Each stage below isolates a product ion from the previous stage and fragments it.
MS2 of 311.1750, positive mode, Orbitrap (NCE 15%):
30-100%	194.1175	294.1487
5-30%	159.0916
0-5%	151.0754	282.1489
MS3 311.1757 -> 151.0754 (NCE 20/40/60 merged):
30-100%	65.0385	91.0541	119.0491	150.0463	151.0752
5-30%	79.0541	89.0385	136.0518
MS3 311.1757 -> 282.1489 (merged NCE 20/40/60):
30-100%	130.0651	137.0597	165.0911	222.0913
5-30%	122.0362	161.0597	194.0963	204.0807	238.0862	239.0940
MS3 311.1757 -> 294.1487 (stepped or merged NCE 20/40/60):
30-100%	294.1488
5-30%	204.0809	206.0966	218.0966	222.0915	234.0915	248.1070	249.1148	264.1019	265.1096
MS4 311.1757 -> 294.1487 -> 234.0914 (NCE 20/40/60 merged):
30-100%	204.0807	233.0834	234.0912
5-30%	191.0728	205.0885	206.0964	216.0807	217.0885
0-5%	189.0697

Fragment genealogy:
C19H23N2O2+ -(C10H12N2)-> C9H11O2+
C19H23N2O2+ -(CH3N)-> C18H20NO2+
C19H23N2O2+ -(H3N)-> C19H20NO2+ -(C3H8O)-> C16H12NO+
Q: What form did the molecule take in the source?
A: [M+H]+
Q: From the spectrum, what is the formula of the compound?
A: C19H22N2O2
Q: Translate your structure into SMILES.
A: CCOc1ccc(C(CN)c2c[nH]c3ccccc23)cc1OC
